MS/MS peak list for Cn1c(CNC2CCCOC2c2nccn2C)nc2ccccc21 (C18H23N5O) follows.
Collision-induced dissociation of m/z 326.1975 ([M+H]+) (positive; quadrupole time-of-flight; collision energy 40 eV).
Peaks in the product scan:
194.130(74) / 177.103(6) / 167.118(16) / 165.103(83) / 163.087(10) / 160.088(4) / 149.108(2) / 147.092(3) / 145.077(100) / 137.108(4) / 137.072(13) / 135.092(4) / 133.077(24) / 123.055(5) / 112.077(2) / 109.076(6) / 98.060(2) / 97.076(9) / 95.061(40) / 83.061(6)
Ion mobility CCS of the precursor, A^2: 175.4
